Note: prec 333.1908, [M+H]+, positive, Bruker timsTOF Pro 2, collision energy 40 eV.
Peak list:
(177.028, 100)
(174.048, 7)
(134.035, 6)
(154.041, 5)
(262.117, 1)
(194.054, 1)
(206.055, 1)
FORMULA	C15H23F3N4O
GROUPS	amide; tertiary amine; pyrrolidine; pyrazole; trifluoromethyl
SMILES	CC(C)C(CNC(=O)c1cn(C)nc1C(F)(F)F)N1CCCC1
